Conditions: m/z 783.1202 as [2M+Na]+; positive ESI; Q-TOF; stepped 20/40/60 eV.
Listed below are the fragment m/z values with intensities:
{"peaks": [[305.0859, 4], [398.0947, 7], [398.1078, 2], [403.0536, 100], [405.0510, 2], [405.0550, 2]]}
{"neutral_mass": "380.0642", "formula": "C17H14F2N2O4S", "precursor_ion": "C34H28F4N4NaO8S2+", "smiles": "Cc1c(F)cc(C(=O)O)cc1S(=O)(=O)N(CCC#N)c1ccc(F)cc1"}
